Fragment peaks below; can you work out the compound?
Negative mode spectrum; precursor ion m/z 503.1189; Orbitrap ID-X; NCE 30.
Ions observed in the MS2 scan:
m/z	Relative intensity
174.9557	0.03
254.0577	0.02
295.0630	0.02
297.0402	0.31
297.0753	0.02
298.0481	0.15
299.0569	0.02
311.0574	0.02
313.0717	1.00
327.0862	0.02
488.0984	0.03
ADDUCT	[M-H]-
FORMULA	C24H24O12
SMILES	COC(=O)C1OC(Oc2cc3oc(-c4ccc(OC)cc4)cc(=O)c3c(O)c2OC)C(O)C(O)C1O
NAME	Comanthosid A
